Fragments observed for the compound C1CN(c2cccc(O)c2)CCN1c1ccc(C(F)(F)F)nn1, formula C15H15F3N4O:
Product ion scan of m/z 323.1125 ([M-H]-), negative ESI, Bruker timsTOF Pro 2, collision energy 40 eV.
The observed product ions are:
+++ > 30 % | 134.061 [C8H8NO-],188.044 [C7H5F3N3-]
++ 5–30 % | 108.045 [C6H6NO-],120.045 [C7H6NO-],161.033 [C6H4F3N2-],162.029 [C5H3F3N3-],254.056,323.113 [C15H14F3N4O-]
CCS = 180.5
